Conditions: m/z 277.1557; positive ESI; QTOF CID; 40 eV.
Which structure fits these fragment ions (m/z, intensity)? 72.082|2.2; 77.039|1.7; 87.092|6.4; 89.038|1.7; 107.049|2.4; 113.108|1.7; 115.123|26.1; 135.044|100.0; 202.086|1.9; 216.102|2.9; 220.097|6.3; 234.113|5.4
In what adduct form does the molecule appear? [M+H]+. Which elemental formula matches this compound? C15H20N2O3. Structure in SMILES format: CN1CCCN(C(=O)Cc2cccc(C(=O)O)c2)CC1.
